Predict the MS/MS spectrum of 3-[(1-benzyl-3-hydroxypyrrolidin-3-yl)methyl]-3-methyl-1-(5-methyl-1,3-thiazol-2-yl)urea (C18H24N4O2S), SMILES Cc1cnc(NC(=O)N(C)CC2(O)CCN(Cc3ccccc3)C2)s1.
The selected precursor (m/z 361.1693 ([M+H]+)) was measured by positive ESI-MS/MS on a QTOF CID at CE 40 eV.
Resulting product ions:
141.0121  100
160.1127  46
91.0545  37
221.1656  26
190.1234  8
84.0809  7
143.0860  4
172.1128  3
CCS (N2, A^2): 182.6
